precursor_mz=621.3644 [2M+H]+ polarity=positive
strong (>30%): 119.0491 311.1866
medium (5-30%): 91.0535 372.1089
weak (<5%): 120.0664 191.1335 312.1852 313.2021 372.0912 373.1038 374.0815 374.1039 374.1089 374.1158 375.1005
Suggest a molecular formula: C18H22N4O
Give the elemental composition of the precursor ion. C36H45N8O2+
Peak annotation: 311.1866 C18H23N4O+, 119.0491 C8H7O+, 91.0535 C7H7+
Q: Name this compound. 4-(5-cyclopropyl-1H-1,2,4-triazol-3-yl)-1-(2-methylbenzoyl)piperidine
Please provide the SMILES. Cc1ccccc1C(=O)N1CCC(c2n[nH]c(C3CC3)n2)CC1
Instrument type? Bruker timsTOF Pro 2
Energy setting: 20/40/60 eV combined
CCS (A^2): 270.2
